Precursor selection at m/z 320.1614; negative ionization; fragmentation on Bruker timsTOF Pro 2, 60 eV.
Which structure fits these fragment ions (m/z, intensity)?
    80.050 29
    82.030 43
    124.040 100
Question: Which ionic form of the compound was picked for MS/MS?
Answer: [M-H]-
Question: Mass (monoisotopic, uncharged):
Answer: 321.1689
Question: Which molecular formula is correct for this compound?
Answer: C16H23N3O4
Question: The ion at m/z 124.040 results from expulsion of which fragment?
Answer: C10H16N2O2
Question: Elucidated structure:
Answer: Cc1cc(O)cc(=O)n1CCC(=O)N1CC2OCCN(C)C2C1
